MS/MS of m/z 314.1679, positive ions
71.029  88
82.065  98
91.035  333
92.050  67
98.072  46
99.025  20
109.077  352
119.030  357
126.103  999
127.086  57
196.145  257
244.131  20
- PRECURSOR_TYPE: [M+H]+
- Identify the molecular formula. C15H21F2N3O2
- MS2 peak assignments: 127.086 C6H11N2O+; 126.103 C6H12N3+; 119.030 C5H5F2O+; 91.035 C4H5F2+; 82.065 C5H8N+; 71.029 C4H4F+
- What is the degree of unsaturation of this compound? 6
- What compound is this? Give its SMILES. C1CC(c2noc(C(C)C)n2)CCN1C(=O)C1CC1C(F)F
- Structure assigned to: 1-[(1S,2S)-2-(difluoromethyl)cyclopropanecarbonyl]-4-[5-(propan-2-yl)-1,2,4-oxadiazol-3-yl]piperidine
- Instrument: Bruker timsTOF Pro 2
- Collision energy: 40 eV
- Collision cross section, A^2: 173.3
